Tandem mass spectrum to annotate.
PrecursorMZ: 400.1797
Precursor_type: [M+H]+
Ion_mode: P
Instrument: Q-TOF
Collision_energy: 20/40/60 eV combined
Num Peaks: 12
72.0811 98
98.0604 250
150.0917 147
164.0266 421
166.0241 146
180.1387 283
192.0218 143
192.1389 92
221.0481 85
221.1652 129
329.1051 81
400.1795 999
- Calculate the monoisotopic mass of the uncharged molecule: 399.1714
- Give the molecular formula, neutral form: C22H26ClN3O2
- Best-matching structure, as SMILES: O=C(C1CC12CCN(Cc1cc(-c3ccc(Cl)cc3)no1)CC2)N1CCCC1
- Compound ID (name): 6-{[3-(4-chlorophenyl)-1,2-oxazol-5-yl]methyl}-1-(pyrrolidine-1-carbonyl)-6-azaspiro[2.5]octane
